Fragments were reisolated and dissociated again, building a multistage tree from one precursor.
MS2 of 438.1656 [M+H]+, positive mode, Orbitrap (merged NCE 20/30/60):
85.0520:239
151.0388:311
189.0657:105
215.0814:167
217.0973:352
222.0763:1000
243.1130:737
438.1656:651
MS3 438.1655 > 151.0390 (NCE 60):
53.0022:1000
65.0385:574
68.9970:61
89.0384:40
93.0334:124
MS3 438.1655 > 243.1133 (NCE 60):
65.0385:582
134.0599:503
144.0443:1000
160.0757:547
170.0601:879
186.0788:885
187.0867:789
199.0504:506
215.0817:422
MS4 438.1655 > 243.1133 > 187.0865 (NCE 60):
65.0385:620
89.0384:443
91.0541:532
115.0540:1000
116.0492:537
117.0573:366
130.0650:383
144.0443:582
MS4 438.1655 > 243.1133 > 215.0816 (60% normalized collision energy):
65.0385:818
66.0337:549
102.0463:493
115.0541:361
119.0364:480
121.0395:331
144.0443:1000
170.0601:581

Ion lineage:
C23H24N3O6+ -(C15H17N3O3)-> C8H7O3+
C23H24N3O6+ -(C9H9NO4)-> C14H15N2O2+ -(C3H4O)-> C11H11N2O+
C23H24N3O6+ -(C9H9NO4)-> C14H15N2O2+ -(C2H4)-> C12H11N2O2+
Question: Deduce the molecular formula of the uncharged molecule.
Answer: C23H23N3O6
Question: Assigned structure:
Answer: CCOc1ccc(-c2ccc(=O)n(CCNC(=O)COc3ccc4c(c3)OCO4)n2)cc1
